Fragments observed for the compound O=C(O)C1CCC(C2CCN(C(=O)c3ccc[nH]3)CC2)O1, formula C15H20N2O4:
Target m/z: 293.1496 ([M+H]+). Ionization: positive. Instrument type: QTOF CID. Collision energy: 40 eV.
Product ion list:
Tall (>30%):
154.1230 200.1286
Medium (5-30%):
87.0446 94.0293
Short (<5%):
69.0341 93.0703 107.0864 110.0973 115.0394 158.0815
